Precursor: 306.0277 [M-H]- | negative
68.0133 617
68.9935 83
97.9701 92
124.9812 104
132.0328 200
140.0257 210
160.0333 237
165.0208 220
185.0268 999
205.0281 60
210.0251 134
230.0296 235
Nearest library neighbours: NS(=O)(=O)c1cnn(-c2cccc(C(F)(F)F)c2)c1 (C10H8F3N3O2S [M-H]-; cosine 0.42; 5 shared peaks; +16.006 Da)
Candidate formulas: C9H8F3N5O2S (-0.3 ppm), C10H10FNO9 (+3.3 ppm), C14H8ClF2N3O (+8.4 ppm); 66 CHNOPSFCl formulas within 10 ppm
Best-fit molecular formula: C9H8F3N5O2S
Formula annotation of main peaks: 124.9812 C4HN2OS-, 68.0133 C3H2NO-
Which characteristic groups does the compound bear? amide; trifluoromethyl
Tentative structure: O=C(CNc1nnc(-c2ccon2)s1)NCC(F)(F)F
Instrument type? Bruker timsTOF Pro 2
Energy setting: 40 eV
Collision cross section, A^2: 181.2
